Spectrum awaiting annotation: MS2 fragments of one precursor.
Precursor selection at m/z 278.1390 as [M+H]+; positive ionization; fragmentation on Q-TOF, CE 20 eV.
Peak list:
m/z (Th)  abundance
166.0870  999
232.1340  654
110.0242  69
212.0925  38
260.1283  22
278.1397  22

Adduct [M+H]+ -> M = 278.1390 - 1.0073 = 277.1317 Da
15 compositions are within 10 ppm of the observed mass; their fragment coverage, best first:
C15H19NO4 +1.1 ppm, 99%
C9H20N5O3P +4.9 ppm, 61%
C8H16FN7O3 +6.7 ppm, 61%
Final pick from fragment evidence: C15H19NO4, at +1.1 ppm, RDBE 7.
Proposed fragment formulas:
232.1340 C14H18NO2+, loss of formic acid (or H2O + CO) (CH2O2)
212.0925 C10H14NO4+, loss of C5H6
166.0870 C9H12NO2+, loss of C6H8O2
110.0242 C5H4NO2+, loss of C10H16O2
Final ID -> CC(C)CC(C(=O)O)N1C(=O)C2C3C=CC(C3)C2C1=O | C15H19NO4
